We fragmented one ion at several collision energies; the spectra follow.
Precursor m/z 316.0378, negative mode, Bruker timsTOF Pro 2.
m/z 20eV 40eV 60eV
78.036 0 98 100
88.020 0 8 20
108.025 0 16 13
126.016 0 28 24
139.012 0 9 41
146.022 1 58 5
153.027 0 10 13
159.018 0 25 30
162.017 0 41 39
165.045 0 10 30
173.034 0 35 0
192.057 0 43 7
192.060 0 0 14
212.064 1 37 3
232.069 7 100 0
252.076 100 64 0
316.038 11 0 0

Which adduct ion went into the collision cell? [M-H]-
Major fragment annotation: 146.022 C6H3F3N-; 126.016 C6H2F2N-; 108.025 C6H3FN-; 88.020 C6H2N-
Which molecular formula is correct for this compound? C12H10F3N3O2S
Q: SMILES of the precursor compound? O=S(=O)(NCc1cccnc1)c1ccc(C(F)(F)F)cn1
